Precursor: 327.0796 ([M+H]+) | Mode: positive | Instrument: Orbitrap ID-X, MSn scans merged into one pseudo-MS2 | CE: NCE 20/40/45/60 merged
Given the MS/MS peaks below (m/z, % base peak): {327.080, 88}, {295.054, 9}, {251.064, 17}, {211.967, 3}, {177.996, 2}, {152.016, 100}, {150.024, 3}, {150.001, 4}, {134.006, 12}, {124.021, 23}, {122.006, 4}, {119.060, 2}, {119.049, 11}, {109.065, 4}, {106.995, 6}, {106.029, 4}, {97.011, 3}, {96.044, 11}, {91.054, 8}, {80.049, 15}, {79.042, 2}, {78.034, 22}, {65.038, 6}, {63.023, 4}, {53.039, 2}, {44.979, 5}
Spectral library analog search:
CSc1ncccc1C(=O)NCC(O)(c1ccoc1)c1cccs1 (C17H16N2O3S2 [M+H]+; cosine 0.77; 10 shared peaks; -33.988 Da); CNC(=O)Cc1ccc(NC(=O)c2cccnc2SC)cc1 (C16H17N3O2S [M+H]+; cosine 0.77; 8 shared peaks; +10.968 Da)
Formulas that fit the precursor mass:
C17H14N2O3S (-0.6 ppm), C15H8F2N6O (-1.4 ppm), C9H18N4O5S2 (+1.4 ppm), C12H17F2O6P (-2.3 ppm), C14H12F2N2O5 (+2.7 ppm); 44 CHNOPSFCl formulas within 5 ppm
Which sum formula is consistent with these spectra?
C17H14N2O3S
Top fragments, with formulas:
295.054 C16H11N2O2S+, 251.064 C15H11N2S+, 152.016 C7H6NOS+, 134.006 C7H4NS+, 119.049 C8H7O+
Observed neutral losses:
CH4O (methanol) to 295.054
Top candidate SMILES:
COC(=O)c1sc2ncccc2c1NC(=O)c1cccc(C)c1
Name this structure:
METHYL 3-(3-METHYLBENZAMIDO)THIENO[2,3-B]PYRIDINE-2-CARBOXYLATE
